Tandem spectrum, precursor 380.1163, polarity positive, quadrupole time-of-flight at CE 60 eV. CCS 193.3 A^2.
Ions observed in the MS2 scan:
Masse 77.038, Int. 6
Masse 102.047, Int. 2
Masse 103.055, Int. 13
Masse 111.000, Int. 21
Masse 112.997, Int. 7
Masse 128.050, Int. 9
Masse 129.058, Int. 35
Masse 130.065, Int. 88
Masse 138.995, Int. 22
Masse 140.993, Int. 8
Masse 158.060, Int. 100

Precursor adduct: [M+H]+. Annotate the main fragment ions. 158.060 C10H8NO+, 130.065 C9H8N+, 129.058 C9H7N+. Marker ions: 77.038 = phenyl. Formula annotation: C21H18ClN3O2. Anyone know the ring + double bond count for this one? 14. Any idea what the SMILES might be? O=C(c1ccc(Cl)cc1)N1CCN(C(=O)c2cccc3ncccc23)CC1. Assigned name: 5-[4-(4-chlorobenzoyl)piperazine-1-carbonyl]quinoline.
